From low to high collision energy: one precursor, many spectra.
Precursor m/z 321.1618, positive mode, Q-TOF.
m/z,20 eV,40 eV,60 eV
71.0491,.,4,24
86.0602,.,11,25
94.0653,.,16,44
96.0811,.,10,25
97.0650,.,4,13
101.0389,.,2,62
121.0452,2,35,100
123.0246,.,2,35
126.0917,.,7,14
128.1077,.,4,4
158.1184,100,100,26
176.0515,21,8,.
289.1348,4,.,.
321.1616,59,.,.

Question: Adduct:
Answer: [M+H]+
Question: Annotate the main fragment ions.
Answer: 176.0515 C10H7FNO+; 158.1184 C8H16NO2+; 126.0917 C7H12NO+; 97.0650 C6H9O+; 96.0811 C6H10N+; 94.0653 C6H8N+; 86.0602 C4H8NO+; 71.0491 C4H7O+
Question: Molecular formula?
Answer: C17H21FN2O3
Question: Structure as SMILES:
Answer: COCC1CC(OC)CN1Cc1ncc(-c2ccccc2F)o1
